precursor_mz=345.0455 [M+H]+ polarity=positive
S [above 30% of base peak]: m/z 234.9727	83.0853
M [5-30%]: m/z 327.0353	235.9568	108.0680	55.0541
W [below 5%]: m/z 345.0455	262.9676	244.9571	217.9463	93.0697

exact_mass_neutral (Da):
344.0386
Composition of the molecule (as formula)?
C13H17IN2O
Interpreted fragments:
327.0353 C13H16IN2+, 234.9727 C6H8IN2+, 108.0680 C6H8N2+, 83.0853 C6H11+, 55.0541 C4H7+
So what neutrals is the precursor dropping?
H2O (water) to 327.0353
Annotated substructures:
amide, pyridine
Q: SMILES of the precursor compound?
Cc1nc(NC(=O)C2CCCCC2)ccc1I
Which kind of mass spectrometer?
Orbitrap ID-X
Energy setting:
45% (normalized)
